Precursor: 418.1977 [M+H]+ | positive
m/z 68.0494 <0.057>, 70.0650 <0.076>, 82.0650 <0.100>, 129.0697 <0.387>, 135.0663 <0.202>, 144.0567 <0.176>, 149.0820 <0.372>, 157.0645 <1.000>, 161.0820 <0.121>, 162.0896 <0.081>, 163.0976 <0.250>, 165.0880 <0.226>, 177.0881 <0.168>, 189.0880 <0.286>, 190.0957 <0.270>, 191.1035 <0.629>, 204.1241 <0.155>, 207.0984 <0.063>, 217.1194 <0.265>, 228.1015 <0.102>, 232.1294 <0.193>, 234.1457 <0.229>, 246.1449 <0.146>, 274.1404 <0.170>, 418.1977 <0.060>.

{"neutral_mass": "417.1913", "formula": "C22H23N7O2", "fragments": "191.1035 C8H11N6+, 190.0957 C8H10N6+, 189.0880 C8H9N6+, 157.0645 C11H9O+, 129.0697 C10H9+", "smiles": "CCn1nnc2c(N3CCN(C(=O)COc4ccc5ccccc5c4)CC3)ncnc21", "instrument": "Orbitrap ID-X", "collision_energy": "45% (normalized)"}
